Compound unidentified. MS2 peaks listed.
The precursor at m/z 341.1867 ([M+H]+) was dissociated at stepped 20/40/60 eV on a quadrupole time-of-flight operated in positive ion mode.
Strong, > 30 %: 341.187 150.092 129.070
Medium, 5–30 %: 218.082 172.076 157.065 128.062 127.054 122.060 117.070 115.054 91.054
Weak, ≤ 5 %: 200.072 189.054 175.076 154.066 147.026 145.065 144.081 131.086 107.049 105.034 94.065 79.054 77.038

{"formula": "C20H24N2O3", "groups": "carboxylic acid, amide, benzene ring, pyrrolidine", "smiles": "CCn1c(C)cc(C(=O)N2CC(C(=O)O)C(c3ccccc3)C2)c1C", "name": "rac-(3R,4R)-1-(1-ethyl-2,5-dimethyl-1H-pyrrole-3-carbonyl)-4-phenylpyrrolidine-3-carboxylic acid"}
